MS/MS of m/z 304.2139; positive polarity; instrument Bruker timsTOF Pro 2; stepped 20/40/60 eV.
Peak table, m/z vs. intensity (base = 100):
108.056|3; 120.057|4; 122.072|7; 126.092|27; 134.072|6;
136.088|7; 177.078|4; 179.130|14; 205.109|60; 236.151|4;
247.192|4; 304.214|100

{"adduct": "[M+H]+", "formula": "C16H25N5O", "smiles": "c1(N2CCCN(C(=O)N(C)C3CCCC3)CC2)cccnn1", "name": "N-cyclopentyl-N-methyl-4-(pyridazin-3-yl)-1,4-diazepane-1-carboxamide"}
